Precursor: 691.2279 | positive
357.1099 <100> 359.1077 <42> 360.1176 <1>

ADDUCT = [2M+Na]+
FORMULA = C16H19ClN4O2
RDBE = 9
INSTRUMENT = Bruker timsTOF Pro 2
COLLISION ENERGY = 40 eV
CCS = 258.4
